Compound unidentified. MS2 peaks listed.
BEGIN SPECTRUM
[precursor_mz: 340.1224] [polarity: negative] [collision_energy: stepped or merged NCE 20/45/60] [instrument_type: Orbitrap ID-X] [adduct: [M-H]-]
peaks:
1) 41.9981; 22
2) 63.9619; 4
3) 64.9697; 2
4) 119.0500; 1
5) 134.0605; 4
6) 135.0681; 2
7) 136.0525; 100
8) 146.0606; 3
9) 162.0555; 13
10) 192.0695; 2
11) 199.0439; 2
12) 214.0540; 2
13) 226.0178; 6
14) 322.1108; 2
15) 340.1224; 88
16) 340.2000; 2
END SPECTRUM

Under [M-H]-, neutral M equals 340.1224 + 1.0073 = 341.1297 Da.
Accurate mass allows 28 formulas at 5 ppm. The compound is C16H23NO5S (-0.1 ppm, 6 rings plus double bonds).
The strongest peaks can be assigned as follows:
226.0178 C9H8NO4S-, loss of C7H14O
63.9619 O2S-, loss of C16H22NO3
41.9981 CNO-, loss of C15H22O4S; cyanate
Pretty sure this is COc1ccc(S(=O)(=O)NC(=O)C2CCCOCC2)c(C)c1C - formula checks out as C16H23NO5S.
